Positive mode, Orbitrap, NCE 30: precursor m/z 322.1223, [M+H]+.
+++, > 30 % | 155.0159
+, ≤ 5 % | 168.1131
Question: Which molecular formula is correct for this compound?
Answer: C15H19N3O3S
Question: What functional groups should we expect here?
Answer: carboxylic acid; tertiary amine; piperidine; thiophene
Question: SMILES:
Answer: Cc1noc(C2CCCN(Cc3cc(C(=O)O)sc3C)C2)n1
